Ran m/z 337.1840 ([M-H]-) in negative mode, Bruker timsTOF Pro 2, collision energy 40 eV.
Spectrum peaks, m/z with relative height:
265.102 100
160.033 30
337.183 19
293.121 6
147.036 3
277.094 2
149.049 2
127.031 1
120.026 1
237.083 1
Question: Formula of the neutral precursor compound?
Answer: C20H23FN4
Question: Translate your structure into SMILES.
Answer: CCN(CC)Cc1cccc(CNc2ncnc3ccc(F)cc23)c1
